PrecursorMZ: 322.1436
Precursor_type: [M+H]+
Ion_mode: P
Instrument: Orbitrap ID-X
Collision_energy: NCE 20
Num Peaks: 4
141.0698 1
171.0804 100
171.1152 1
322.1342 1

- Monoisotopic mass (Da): 321.1365
- Candidate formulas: C18H21F2NS (+0.1 ppm), C20H19NO3 (-0.5 ppm), C7H22Cl2FN9 (+1.2 ppm), C8H22F2N5O4P (-4.4 ppm); 22 CHNOPSFCl formulas within 5 ppm
- MolecularFormula: C20H19NO3
- Which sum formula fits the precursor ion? C20H20NO3+
- Main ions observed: 171.0804 C12H11O+
- Substructure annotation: methoxy; secondary amine; benzene ring
- What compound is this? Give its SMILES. COc1ccc2ccccc2c1CNCc1ccc2c(c1)OCO2
- Any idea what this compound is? 1-(1,3-benzodioxol-5-yl)-N-[(2-methoxynaphthalen-1-yl)methyl]methanamine
